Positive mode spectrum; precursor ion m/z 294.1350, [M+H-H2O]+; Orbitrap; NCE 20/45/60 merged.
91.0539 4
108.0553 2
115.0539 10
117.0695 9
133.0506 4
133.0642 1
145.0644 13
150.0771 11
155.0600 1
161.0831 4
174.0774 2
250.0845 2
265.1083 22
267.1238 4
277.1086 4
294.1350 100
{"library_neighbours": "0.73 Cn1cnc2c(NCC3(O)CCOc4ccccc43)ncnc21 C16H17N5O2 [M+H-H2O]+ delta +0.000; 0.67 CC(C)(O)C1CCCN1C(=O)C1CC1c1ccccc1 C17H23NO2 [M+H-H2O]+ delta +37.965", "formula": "C16H17N5O2", "fragments": "265.1083 C15H13N4O+, 150.0771 C6H8N5+, 145.0644 C10H9O+", "groups": "alcohol; benzene ring; imidazole; pyrimidine", "smiles": "Cn1cnc2c(NCC(O)c3ccc4c(c3)CCO4)ncnc21"}
